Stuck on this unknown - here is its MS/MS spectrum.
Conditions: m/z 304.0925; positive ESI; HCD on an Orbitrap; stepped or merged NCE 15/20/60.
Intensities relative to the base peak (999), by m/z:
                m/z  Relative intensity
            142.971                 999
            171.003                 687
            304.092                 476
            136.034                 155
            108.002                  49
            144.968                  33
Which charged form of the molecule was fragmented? [M+H]+. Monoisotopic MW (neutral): 303.0848. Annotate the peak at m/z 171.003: C8H8ClS+. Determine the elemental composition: C17H18ClNS. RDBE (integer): 9. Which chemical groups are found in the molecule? tertiary amine, thioether, benzene ring, aryl chloride. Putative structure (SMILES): S(CCN1CCc2ccccc2C1)c1ccc(Cl)cc1.
